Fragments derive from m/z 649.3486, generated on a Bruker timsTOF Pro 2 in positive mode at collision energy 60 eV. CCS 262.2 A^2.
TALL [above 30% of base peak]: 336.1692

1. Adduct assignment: [2M+Na]+
2. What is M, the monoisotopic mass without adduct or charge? 313.1790
3. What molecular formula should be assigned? C18H23N3O2
4. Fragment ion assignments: 336.1692 C18H23N3NaO2+
